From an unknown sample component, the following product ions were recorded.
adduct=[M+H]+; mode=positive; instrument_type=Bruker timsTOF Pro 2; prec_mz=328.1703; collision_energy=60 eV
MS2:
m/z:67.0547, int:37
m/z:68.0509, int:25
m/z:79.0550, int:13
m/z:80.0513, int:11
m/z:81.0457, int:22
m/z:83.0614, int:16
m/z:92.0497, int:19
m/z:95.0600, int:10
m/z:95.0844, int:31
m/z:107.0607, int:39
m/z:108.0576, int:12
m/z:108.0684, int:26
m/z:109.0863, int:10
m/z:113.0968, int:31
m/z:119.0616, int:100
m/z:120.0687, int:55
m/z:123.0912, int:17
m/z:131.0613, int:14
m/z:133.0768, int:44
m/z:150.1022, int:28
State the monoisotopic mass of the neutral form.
327.1617
Elemental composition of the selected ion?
C15H26N3O3S+
Fragmentation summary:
133.0768 C8H9N2+; 120.0687 C7H8N2+; 119.0616 C7H7N2+; 107.0607 C6H7N2+; 67.0547 C5H7+
What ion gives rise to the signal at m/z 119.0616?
C7H7N2+
Which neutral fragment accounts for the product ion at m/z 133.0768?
C7H17NO3S
Provide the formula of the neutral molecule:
C15H25N3O3S
RDBE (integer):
5
Present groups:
sulfonamide, piperidine, pyrazole
Proposed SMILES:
O=S(=O)(CCC1CCCOC1)N1CCCC(c2ccn[nH]2)C1
